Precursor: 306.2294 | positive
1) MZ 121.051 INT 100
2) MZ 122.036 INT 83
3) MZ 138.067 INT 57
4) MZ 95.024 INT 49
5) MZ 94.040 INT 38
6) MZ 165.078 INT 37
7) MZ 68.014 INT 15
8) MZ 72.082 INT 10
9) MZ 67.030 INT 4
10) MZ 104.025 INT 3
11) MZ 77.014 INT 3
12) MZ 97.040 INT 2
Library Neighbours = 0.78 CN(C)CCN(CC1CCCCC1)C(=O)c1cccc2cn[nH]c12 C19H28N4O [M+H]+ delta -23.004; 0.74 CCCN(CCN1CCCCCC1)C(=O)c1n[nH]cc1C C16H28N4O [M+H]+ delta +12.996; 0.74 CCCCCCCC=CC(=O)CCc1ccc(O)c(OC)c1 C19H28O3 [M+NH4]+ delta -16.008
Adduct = [M+H]+
Candidate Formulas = C16H27N5O (+1.8 ppm), C13H28FN5O2 (-1.9 ppm), C15H32ClN3O (-4.2 ppm), C13H31N5OS (-9.2 ppm); 7 CHNOPSFCl formulas within 10 ppm
Formula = C16H27N5O
Smiles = CN(C)CCN(CC1CCCCC1)C(=O)c1cncnc1N
Instrument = Bruker timsTOF Pro 2
Collision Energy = 60 eV
Ccs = 177.7
